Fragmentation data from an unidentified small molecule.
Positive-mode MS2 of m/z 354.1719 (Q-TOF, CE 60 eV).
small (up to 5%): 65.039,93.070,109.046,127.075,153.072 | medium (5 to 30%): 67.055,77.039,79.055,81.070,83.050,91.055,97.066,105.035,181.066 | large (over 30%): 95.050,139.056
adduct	[M+H]+
formula	C18H24FNO5
smiles	COc1ccc(CCC(=O)NCC(C(=O)O)C2CCOCC2)cc1F
